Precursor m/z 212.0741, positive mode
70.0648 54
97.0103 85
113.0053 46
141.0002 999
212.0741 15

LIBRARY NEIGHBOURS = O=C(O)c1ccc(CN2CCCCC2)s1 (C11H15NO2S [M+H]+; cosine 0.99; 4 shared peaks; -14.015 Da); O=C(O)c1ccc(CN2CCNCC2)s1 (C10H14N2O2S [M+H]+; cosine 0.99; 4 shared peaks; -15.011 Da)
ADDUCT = [M+H]+
NEUTRAL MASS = 211.0667
CANDIDATE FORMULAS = C10H13NO2S (+0.6 ppm), C8H7F2N5 (-0.6 ppm), C5H14ClN5S (+4.6 ppm), C7H14FNO3S (-4.8 ppm)
FORMULA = C10H13NO2S
FRAGMENTS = 141.0002 C6H5O2S+, 97.0103 C5H5S+, 70.0648 C4H8N+
DIAGNOSTIC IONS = 70.0648 = pyrrolinium (proline/pyrrolidine immonium)
SMILES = N1(Cc2ccc(C(=O)O)s2)CCCC1
INSTRUMENT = Orbitrap ID-X
COLLISION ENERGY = 30% (normalized)
